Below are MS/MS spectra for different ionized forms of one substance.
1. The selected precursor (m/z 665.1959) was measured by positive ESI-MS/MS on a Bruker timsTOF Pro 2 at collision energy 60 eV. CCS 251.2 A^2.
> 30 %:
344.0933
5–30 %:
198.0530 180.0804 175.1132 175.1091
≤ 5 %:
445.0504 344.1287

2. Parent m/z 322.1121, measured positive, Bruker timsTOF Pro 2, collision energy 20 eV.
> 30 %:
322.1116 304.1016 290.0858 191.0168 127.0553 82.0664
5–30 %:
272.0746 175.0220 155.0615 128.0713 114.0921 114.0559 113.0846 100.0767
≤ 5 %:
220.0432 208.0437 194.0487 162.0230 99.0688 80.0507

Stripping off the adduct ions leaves 321.1033 from 665.1959 as [2M+Na]+; 321.1048 from 322.1121 as [M+H]+.
1. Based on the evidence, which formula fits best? C16H19NO4S
2. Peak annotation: from the [2M+Na]+ precursor, 344.0933 C16H19NNaO4S+
3. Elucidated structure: COC1CC(CO)N(S(=O)(=O)c2ccc3ccccc3c2)C1
